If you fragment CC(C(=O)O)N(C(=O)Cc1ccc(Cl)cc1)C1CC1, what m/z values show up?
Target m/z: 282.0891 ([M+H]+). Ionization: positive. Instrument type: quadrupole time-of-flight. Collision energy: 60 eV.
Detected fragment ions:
Moderate (5-30%): 84.081	89.039	90.046	99.000. Major (above 30% of base peak): 125.016.
